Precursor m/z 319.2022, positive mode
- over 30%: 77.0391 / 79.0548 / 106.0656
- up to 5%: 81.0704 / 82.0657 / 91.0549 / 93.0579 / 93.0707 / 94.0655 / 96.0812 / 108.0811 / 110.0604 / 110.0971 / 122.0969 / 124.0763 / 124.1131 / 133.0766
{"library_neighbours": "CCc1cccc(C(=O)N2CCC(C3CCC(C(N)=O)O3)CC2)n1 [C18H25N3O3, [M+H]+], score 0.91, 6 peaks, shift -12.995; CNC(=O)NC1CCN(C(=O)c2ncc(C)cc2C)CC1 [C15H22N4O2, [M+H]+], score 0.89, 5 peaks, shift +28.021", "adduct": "[M+H]+", "formula": "C18H26N2O3", "fragments": "106.0656 C7H8N+; 91.0549 C7H7+; 82.0657 C5H8N+; 79.0548 C6H7+; 77.0391 C6H5+", "smiles": "CCc1cccc(C(=O)N2CC(C)OC3(CCOC(C)C3)C2)n1", "instrument": "Bruker timsTOF Pro 2", "collision_energy": "60 eV", "ccs": "180.5"}
